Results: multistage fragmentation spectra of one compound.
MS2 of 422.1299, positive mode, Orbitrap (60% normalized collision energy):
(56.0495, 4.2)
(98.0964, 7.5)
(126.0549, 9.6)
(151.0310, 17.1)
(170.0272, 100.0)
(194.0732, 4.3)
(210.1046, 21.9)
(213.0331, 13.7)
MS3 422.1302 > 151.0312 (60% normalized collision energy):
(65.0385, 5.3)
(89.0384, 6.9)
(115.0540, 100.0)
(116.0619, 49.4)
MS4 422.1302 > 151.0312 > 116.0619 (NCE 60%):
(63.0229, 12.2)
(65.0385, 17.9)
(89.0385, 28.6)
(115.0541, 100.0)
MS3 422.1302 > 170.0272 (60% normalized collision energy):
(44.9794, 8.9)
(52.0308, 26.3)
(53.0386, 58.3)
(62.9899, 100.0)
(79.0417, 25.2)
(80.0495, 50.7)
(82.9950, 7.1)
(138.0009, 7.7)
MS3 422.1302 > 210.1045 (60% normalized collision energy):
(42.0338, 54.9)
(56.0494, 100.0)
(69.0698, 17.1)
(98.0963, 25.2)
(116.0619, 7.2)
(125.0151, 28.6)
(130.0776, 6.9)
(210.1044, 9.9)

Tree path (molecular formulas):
C20H25ClN3O3S+ -(C11H17N3O3S)-> C9H8Cl+ -(Cl)-> C9H8+
C20H25ClN3O3S+ -(C13H17ClN2O)-> C7H8NO2S+
C20H25ClN3O3S+ -(C8H8N2O3S)-> C12H17ClN+
1. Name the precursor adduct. [M+H]+
2. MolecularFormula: C20H24ClN3O3S
3. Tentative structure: CC1(c2ccc(Cl)cc2)CCN(C(=O)NCc2ncccc2S(C)(=O)=O)CC1
